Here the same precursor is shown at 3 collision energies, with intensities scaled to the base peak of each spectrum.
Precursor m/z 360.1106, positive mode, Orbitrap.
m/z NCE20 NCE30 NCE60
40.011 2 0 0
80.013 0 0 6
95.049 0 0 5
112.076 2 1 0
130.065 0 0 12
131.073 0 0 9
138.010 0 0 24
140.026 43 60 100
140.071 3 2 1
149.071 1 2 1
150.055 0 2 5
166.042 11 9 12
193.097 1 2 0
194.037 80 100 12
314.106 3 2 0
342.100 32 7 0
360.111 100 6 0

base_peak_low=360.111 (C18H19ClN3O3+); base_peak_high=140.026 (C7H7ClN+)
1. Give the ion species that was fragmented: [M+H]+
2. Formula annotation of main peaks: 342.100 C18H17ClN3O2+; 194.037 C10H9ClNO+; 166.042 C9H9ClN+; 140.026 C7H7ClN+; 138.010 C7H5ClN+; 130.065 C9H8N+
3. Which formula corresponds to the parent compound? C18H18ClN3O3
4. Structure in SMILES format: O=C(NC1CCN(c2ccccc2Cl)C1=O)c1onc2c1CCCC2
